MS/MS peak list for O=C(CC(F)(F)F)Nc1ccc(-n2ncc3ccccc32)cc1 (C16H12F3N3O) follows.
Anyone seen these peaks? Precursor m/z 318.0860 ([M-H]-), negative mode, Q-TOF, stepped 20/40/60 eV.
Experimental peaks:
      mass     height        Ion
================================
  117.0460         50    C7H5N2-
  232.0524         51
  234.0676        999  C14H8N3O-
  258.0679         38  C16H8N3O-
  278.0732         26 C16H9FN3O-
  298.0813         66 C16H10F2N3O-
  318.0868        501 C16H11F3N3O-
CCS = 174.3
